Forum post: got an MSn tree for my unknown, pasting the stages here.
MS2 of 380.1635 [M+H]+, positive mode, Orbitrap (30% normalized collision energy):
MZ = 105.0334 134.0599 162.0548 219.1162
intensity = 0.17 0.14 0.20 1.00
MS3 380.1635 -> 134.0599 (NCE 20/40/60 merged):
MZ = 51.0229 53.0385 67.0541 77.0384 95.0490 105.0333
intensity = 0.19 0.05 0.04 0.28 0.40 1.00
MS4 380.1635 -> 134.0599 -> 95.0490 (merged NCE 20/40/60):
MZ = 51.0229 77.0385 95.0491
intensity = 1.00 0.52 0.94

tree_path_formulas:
C18H26N3O4S+ -(C10H18N2O3S)-> C8H8NO+ -(C2HN)-> C6H7O+
Formula: C18H25N3O4S. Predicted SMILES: C1CN(C2CCS(=O)(=O)CC2)CCN1C(=O)CNC(=O)c1ccccc1.
